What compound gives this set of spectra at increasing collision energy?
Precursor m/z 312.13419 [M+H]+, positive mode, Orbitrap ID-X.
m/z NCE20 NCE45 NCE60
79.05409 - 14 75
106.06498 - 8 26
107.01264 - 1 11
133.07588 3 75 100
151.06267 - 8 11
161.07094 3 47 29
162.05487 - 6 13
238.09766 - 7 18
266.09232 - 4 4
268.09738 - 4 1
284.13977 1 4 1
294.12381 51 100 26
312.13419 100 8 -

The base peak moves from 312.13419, C17H18N3O3+, at the lowest energy to 133.07588, C8H9N2+, at the highest.
Fragments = 294.12381 C17H16N3O2+; 238.09766 C14H12N3O+; 162.05487 C9H8NO2+; 161.07094 C9H9N2O+; 151.06267 C8H9NO2+; 133.07588 C8H9N2+; 107.01264 C6H3O2+; 106.06498 C7H8N+
Formula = C17H17N3O3
Smiles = O=C(Nc1ccc2c(c1)OCCO2)c1ncnc2c1CCCC2
